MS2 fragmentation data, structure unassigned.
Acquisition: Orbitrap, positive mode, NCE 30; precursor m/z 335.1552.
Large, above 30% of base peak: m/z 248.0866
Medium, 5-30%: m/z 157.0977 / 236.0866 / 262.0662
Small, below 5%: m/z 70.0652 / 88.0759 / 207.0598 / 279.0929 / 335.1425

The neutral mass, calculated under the [M+H]+ assumption, is 335.1552 - 1.0073 = 334.1479 Da.
There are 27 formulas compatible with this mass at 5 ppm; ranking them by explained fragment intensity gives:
C16H22N4O2S +4.7 ppm, 100%
C8H24ClFN8OS +3.9 ppm, 94%
C10H21F3N4O5 +4.5 ppm, 94%
C11H25F2N2O5P +3.0 ppm, 17%
C24H18N2 +2.8 ppm, 15%
Most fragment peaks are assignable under C16H22N4O2S, so it is kept (+4.7 ppm, RDBE 8).
Going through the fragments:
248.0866 C12H14N3OS+, loss of morpholine (C4H9NO)
236.0866 C11H14N3OS+, loss of C5H9NO
157.0977 C7H13N2O2+, loss of C9H10N2S
Spectrum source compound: Cc1nn(CCNC(=O)N2CCOCC2)c(C)c1-c1ccsc1, C16H22N4O2S.
